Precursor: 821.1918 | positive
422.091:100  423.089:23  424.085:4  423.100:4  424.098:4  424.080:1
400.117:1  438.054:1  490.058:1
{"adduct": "[2M+Na]+", "formula": "C18H17N5O4S", "precursor_ion": "C36H34N10NaO8S2+", "instrument": "Bruker timsTOF Pro 2", "collision_energy": "40 eV", "ccs": "277.6"}
